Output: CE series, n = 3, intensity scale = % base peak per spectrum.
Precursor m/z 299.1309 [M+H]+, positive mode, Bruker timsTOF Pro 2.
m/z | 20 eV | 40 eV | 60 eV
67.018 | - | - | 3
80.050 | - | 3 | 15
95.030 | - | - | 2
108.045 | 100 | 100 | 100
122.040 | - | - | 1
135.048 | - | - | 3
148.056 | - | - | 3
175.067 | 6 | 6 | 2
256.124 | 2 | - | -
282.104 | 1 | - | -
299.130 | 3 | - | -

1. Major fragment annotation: 108.045 C6H6NO+
2. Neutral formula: C16H15FN4O
3. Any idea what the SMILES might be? Cc1[nH]ccc1C(=O)NCc1ccn(-c2ccc(F)cc2)n1
